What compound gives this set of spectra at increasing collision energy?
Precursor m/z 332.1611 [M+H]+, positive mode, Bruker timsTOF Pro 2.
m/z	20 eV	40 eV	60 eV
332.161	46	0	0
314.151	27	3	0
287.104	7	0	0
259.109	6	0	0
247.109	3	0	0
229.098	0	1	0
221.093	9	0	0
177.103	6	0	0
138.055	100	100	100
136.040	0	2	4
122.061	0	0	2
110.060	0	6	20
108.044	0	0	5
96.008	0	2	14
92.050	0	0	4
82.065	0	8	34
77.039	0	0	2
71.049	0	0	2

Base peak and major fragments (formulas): 314.151 C17H20N3O3+; 138.055 C7H8NO2+; 110.060 C6H8NO+; 96.008 C4H2NO2+; 82.065 C5H8N+. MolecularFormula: C17H21N3O4. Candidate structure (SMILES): CCNC(=O)COc1cccc(NC(=O)c2ncoc2C(C)C)c1.
